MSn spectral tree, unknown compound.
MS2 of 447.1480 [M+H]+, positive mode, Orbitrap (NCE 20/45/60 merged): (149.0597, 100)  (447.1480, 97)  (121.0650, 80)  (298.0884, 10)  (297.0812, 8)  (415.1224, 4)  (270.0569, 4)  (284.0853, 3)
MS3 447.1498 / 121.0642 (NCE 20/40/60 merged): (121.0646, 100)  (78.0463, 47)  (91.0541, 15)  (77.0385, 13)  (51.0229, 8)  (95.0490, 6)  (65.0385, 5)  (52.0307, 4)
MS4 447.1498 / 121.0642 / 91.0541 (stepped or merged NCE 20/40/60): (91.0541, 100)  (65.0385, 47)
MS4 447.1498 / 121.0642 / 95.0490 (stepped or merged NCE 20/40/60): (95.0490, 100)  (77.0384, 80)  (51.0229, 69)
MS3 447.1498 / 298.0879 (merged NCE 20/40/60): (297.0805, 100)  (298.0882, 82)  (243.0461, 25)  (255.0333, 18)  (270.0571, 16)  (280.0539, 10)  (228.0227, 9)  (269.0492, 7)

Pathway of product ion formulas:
C24H23N4O3S+, minus C16H14N4O2S gives C8H9O+, minus CH2O gives C7H7+
C24H23N4O3S+, minus C16H14N4O2S gives C8H9O+, minus C2H2 gives C6H7O+
Formula: C24H22N4O3S
Smiles: c1cc(C(=O)OC)ccc1Cn1nc(-c2ccccc2)c2sc(N3CCCC3)nc2c1=O
